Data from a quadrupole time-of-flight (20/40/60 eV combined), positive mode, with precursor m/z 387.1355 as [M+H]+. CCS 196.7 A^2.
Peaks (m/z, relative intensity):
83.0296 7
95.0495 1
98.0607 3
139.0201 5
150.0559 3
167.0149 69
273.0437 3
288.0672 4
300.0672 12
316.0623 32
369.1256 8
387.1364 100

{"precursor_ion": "C20H20FN2O5+", "fragments": "316.0623 C16H11FNO5+; 300.0672 C16H11FNO4+; 167.0149 C8H4FO3+", "formula": "C20H19FN2O5", "groups": "carboxylic acid, amide, methoxy, benzene ring, pyrrolidine, aryl fluoride", "smiles": "COc1ccc(C(=O)N2CCCC2)cc1NC(=O)c1ccc(C(=O)O)cc1F"}
